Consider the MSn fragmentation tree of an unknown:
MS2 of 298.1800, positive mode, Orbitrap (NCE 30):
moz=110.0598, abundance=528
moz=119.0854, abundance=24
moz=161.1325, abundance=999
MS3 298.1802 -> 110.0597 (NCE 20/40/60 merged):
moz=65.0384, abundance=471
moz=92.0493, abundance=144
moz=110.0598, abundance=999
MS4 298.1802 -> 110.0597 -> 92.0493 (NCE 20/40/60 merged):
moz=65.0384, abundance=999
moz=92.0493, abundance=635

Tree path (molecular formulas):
C19H24NO2+ -(C13H16O)-> C6H8NO+ -(H2O)-> C6H6N+
- Which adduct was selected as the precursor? [M+H]+
- what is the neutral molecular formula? C19H23NO2
- Please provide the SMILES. CC(C)Cc1ccc(C(C)C(=O)OCc2ccccn2)cc1
- What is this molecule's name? ibuprofen piconol
